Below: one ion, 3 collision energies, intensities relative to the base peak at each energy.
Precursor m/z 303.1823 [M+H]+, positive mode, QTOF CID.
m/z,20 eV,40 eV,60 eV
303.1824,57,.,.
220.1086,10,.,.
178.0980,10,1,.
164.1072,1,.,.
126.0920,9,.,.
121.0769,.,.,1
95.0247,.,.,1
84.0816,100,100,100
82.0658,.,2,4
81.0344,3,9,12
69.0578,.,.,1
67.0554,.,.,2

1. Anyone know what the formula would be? C16H22N4O2
2. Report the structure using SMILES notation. CCN(Cc1ccoc1)C(=O)c1ccn(C2CCCNC2)n1
3. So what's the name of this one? N-ethyl-N-[(furan-3-yl)methyl]-1-(piperidin-3-yl)-1H-pyrazole-3-carboxamide
